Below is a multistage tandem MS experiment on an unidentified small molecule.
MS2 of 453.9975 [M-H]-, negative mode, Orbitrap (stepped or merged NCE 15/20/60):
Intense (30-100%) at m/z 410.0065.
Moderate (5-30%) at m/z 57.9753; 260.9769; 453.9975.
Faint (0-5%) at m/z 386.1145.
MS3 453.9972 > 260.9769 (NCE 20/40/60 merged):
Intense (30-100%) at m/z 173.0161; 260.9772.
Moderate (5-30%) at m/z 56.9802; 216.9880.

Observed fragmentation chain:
C22H13ClNO4S2- -(C9H7NO2S)-> C13H6ClO2S-
formula	C22H14ClNO4S2
name	4E2RCat
smiles	O=C(O)c1cc(-c2ccc(C=C3SC(=S)N(Cc4ccccc4)C3=O)o2)ccc1Cl
